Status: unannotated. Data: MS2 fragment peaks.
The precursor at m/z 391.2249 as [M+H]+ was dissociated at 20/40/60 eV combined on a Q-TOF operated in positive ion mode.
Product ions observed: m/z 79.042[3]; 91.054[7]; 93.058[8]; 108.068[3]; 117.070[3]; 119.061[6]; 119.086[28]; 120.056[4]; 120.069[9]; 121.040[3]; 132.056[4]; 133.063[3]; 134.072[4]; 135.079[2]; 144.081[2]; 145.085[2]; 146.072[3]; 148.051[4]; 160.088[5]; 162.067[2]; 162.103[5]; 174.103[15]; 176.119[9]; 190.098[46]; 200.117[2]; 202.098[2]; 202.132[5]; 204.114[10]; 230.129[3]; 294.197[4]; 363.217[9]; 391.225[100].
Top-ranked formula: C22H26N6O. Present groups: amide, benzene ring, pyridine, pyrrolidine. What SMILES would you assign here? CCc1ccc(Cn2nnc(C(=O)Nc3cnccc3N3CCCC3)c2C)cc1. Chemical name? 1-[(4-ethylphenyl)methyl]-5-methyl-N-[4-(pyrrolidin-1-yl)pyridin-3-yl]-1H-1,2,3-triazole-4-carboxamide.
